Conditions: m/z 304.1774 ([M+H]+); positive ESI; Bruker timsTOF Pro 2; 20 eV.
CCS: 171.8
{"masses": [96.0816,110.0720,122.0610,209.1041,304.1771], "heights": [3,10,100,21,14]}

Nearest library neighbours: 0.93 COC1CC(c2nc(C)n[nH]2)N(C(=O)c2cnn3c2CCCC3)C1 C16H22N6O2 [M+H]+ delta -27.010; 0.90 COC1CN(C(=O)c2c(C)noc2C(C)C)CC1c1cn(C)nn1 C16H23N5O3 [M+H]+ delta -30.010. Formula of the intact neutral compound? C15H21N5O2. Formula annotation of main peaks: 209.1041 C9H13N4O2+, 122.0610 C7H8NO+, 110.0720 C5H8N3+. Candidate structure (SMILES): COC1CC(c2nc(C)n[nH]2)N(C(=O)c2ccc(C)n2C)C1. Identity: 5-[(2S,4R)-1-(1,5-dimethyl-1H-pyrrole-2-carbonyl)-4-methoxypyrrolidin-2-yl]-3-methyl-1H-1,2,4-triazole.
